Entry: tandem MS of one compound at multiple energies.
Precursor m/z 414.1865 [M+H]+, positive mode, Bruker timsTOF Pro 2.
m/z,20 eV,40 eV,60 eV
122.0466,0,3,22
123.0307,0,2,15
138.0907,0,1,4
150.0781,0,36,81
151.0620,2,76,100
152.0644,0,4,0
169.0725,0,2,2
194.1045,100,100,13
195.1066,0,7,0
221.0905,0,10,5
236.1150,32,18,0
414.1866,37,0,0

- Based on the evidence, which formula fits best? C17H22F3N7O2
- Suggested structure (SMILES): Cc1nn(CC(F)(F)F)c(C)c1C1COCCN1C(=O)c1nc2n(n1)CCCN2
